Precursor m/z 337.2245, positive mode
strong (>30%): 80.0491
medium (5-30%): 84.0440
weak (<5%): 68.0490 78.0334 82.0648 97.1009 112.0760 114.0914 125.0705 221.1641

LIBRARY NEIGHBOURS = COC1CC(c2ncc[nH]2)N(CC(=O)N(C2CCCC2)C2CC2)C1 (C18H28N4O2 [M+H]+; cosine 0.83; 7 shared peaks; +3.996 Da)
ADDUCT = [M+H]+
NEUTRAL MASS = 336.2161
FORMULA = C17H28N4O3
FRAGMENTS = 221.1641 C13H21N2O+; 125.0705 C6H9N2O+; 112.0760 C6H10NO+; 97.1009 C7H13+; 84.0440 C4H6NO+; 80.0491 C5H6N+; 78.0334 C5H4N+
GROUPS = amide, methoxy, tertiary amine, pyrrolidine
SMILES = COC1CC(c2nnc(C)o2)N(CC(=O)NCC2CCCCC2)C1
INSTRUMENT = Bruker timsTOF Pro 2
COLLISION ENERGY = 60 eV
CCS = 189.1
